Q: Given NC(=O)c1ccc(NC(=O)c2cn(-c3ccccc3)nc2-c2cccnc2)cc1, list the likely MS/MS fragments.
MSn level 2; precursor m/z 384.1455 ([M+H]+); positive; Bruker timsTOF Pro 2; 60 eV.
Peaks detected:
77.039 : 10
78.034 : 4
104.050 : 11
116.050 : 10
145.040 : 7
165.070 : 5
166.067 : 6
191.073 : 8
192.079 : 21
193.079 : 11
194.076 : 3
219.076 : 10
220.087 : 29
221.081 : 10
248.082 : 100
CCS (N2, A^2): 193.3
